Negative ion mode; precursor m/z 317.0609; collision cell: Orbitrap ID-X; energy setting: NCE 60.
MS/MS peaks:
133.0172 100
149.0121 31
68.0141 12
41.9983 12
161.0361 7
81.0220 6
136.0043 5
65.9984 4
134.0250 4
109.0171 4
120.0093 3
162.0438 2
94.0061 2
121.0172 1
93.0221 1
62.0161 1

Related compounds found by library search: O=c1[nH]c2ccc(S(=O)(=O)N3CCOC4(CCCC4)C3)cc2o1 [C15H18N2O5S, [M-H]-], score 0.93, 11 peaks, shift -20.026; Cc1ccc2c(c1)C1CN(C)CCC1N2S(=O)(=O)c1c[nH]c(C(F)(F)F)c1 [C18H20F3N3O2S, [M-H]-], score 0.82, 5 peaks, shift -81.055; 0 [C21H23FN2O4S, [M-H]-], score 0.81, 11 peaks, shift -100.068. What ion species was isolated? [M-H]-. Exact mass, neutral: 318.0674. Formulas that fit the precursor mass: C15H14N2O4S (+2.4 ppm), C18H13F3S (-2.6 ppm), C18H11ClN4 (+3.0 ppm), C10H12ClF5N4 (+3.5 ppm), C11H13F2N4O3P (-3.6 ppm); 40 CHNOPSFCl formulas within 5 ppm. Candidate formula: C15H14N2O4S. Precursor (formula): C15H13N2O4S-. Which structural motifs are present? sulfonamide; benzene ring. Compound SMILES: c12ccc(S(=O)(=O)N(C)Cc3ccccc3)cc1oc(=O)[nH]2.
